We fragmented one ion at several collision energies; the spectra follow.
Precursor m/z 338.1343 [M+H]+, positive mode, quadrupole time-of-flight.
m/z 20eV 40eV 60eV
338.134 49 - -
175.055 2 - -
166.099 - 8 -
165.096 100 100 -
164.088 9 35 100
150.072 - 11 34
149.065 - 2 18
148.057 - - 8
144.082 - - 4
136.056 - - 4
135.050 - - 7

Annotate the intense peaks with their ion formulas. 164.088 C10H11FN+; 150.072 C9H9FN+
What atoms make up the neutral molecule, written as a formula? C16H20FN3O2S
Give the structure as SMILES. C1CCN(S(=O)(=O)c2cn(CC)c(C)n2)c2c1ccc(F)c2C
Best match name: 1-[(1-ethyl-2-methyl-1H-imidazol-4-yl)sulfonyl]-7-fluoro-8-methyl-1,2,3,4-tetrahydroquinoline
